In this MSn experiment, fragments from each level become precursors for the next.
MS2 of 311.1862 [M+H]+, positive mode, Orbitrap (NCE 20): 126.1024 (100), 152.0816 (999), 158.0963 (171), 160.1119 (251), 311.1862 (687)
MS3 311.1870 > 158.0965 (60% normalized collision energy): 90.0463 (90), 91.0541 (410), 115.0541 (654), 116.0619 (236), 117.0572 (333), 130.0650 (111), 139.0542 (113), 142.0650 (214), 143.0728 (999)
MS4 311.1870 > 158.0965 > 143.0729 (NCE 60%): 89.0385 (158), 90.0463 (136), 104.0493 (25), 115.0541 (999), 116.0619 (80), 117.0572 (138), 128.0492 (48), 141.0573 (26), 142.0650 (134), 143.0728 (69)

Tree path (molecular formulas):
C18H23N4O+ -(C7H11N3O)-> C11H12N+ -(CH3)-> C10H9N+
Based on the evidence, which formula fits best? C18H22N4O
Output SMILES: CCc1cc(NC(=O)C(C)c2cn(C)c3ccccc23)n(C)n1
Which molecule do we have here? N-(3-ethyl-1-methyl-1H-pyrazol-5-yl)-2-(1-methyl-1H-indol-3-yl)propanamide
